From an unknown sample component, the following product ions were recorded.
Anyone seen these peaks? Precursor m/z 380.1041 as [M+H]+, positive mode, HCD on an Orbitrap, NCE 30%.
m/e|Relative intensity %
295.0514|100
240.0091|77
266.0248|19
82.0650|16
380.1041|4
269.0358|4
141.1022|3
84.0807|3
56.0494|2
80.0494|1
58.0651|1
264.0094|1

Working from [M+H]+: M = 380.1041 - 1.0073 = 379.0968 Da.
73 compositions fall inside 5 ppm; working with C17H19Cl2N5O (+0.4 ppm; RDBE 10).
With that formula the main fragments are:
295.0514 C13H13Cl2N4+, loss of C4H7NO
269.0358 C11H11Cl2N4+, loss of C6H9NO
266.0248 C12H10Cl2N3+, loss of C5H10N2O
240.0091 C10H8Cl2N3+, loss of C7H12N2O
82.0650 C5H8N+, loss of C12H12Cl2N4O
All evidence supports C17H19Cl2N5O with the connectivity C1CC1NC(=O)CN1CCN(c2cnc3cc(Cl)c(Cl)cc3n2)CC1.
